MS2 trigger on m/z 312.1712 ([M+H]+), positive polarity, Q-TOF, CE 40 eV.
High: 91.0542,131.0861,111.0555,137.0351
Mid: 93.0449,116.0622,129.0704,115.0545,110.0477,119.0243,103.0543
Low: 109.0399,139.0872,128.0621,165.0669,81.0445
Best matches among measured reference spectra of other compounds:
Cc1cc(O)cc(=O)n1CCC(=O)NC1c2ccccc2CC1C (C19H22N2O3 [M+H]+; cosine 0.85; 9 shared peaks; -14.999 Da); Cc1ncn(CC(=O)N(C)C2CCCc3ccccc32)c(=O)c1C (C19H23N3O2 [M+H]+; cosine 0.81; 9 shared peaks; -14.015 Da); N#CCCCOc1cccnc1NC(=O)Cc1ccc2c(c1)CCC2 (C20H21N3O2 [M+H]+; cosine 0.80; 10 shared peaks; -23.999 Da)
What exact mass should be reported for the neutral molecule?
311.1634
Which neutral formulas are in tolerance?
C13H24F3N3S (-1.2 ppm), C18H21N3O2 (+1.8 ppm), C15H22FN3O3 (-1.9 ppm), C16H26NO3P (-3.6 ppm), C12H26ClN3O4 (+8.8 ppm); 26 CHNOPSFCl formulas within 10 ppm
Q: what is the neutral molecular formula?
C18H21N3O2
Q: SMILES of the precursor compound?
CCOc1ncccc1NC(=O)NC(c1ccccc1)C1CC1
Identify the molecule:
1-[cyclopropyl(phenyl)methyl]-3-(2-ethoxypyridin-3-yl)urea
